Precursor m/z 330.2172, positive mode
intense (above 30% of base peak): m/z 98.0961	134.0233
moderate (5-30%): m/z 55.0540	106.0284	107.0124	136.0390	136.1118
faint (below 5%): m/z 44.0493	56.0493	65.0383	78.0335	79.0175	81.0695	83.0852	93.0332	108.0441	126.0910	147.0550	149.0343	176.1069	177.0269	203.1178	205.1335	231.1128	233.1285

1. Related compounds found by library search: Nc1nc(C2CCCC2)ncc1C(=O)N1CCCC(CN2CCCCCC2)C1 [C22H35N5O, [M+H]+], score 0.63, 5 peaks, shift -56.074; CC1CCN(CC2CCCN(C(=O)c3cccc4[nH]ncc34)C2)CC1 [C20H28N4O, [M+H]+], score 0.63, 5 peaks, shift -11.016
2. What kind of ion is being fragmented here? [M+H]+
3. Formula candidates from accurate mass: C9H25F2N9O2 (0.0 ppm), C16H31ClF3N (+0.6 ppm), C19H27N3O2 (-1.2 ppm), C12H24FN9O (+3.5 ppm), C16H28FN3O3 (-4.7 ppm); 11 CHNOPSFCl formulas within 5 ppm
4. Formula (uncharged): C19H27N3O2
5. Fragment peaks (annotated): 136.0390 C7H6NO2+; 134.0233 C7H4NO2+; 106.0284 C6H4NO+; 98.0961 C6H12N+; 55.0540 C4H7+
6. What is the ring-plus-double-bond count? 8
7. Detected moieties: amide, pyridine
8. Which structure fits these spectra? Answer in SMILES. O=C(c1cncc(C(=O)N2CCCCCC2)c1)N1CCCCCC1
9. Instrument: Orbitrap ID-X
10. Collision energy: 60% (normalized)
